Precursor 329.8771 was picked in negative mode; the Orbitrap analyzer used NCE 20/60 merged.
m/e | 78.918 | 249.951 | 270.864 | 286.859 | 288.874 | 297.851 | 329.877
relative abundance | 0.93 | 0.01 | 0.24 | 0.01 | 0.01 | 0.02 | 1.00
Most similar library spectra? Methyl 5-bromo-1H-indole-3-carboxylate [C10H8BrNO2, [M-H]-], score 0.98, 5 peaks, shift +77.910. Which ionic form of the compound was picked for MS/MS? [M-H]-. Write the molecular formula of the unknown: C10H7Br2NO2. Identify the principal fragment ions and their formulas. 270.864 C8H3Br2N-; 78.918 Br-. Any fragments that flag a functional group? 78.918 = bromide. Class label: Indoles and derivatives. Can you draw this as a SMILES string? COC(=O)c1c[nH]c2cc(Br)c(Br)cc12.
